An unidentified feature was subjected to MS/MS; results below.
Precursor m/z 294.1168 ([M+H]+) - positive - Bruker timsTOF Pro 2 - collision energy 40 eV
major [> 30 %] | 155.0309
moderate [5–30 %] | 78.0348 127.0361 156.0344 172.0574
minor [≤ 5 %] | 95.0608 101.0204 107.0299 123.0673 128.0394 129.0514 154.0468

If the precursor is [M+H]+, then M = 294.1168 - 1.0073 = 293.1095 Da.
Got 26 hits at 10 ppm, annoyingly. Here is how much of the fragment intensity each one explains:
C8H19N7OS2 +0.9 ppm, 100%
C10H14F3N5O2 -1.5 ppm, 100%
C13H13F2N5O +2.4 ppm, 100%
C11H18F2N3O2P -3.2 ppm, 100%
C13H13F2N5O and C8H19N7OS2 tie on the fragments. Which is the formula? C13H13F2N5O (+2.4 ppm, RDBE 9).
Interpretation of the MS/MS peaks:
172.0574 C8H8F2NO+, loss of C5H6N4
155.0309 C8H5F2O+, loss of C5H9N5
127.0361 C7H5F2+, loss of C6H9N5O
The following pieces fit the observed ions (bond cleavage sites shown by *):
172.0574 *NC(=O)c1cc(F)c(C)cc1F
155.0309 *C(=O)c1cc(F)c(C)cc1F
127.0361 *c1cc(F)c(C)cc1F
Match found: C13H13F2N5O / Cc1cc(F)c(C(=O)NC(c2nn[nH]n2)C2CC2)cc1F
